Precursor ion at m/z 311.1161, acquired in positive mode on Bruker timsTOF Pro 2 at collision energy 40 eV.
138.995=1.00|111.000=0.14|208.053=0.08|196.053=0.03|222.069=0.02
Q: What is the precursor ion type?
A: [M+H]+
Q: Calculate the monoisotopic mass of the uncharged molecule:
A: 310.1084
Q: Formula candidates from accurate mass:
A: C10H16F2N4O5 (-0.2 ppm), C15H19ClN2O3 (+1.3 ppm), C13H21ClF2N2S (+2.0 ppm); 46 CHNOPSFCl formulas within 10 ppm
Q: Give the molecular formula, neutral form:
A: C15H19ClN2O3
Q: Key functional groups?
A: carboxylic acid; amide; tertiary amine; benzene ring; aryl chloride
Q: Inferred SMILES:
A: CC(C(=O)O)N1CCCN(C(=O)c2ccccc2Cl)CC1
